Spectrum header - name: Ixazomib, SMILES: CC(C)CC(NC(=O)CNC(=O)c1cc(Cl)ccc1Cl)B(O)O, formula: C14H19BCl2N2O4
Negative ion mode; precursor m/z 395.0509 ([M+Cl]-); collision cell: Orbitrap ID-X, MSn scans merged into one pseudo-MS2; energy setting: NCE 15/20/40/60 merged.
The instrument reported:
strong (>30%): 341.0623 [C14H16BCl2N2O3-] 359.0729 [C14H18BCl2N2O4-]
medium (5-30%): 42.9993 [BO2-] 189.9931 377.0390 395.0498
weak (<5%): 41.9981 [CNO-] 195.0938 225.9698
